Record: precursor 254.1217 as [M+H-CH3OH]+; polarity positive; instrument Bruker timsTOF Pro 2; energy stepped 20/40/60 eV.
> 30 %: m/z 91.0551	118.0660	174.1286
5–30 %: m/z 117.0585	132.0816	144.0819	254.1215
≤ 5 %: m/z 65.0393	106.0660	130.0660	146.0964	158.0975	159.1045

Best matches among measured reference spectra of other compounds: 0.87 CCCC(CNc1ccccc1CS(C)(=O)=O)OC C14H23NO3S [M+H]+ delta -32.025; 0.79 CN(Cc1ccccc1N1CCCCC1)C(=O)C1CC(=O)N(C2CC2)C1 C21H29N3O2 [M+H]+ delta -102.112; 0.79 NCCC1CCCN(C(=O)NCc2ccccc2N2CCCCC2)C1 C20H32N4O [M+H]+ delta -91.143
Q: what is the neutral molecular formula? C14H23NO3S
Rings/DBs: 4
Best-matching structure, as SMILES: CCC(C)(CNc1ccccc1CS(C)(=O)=O)OC
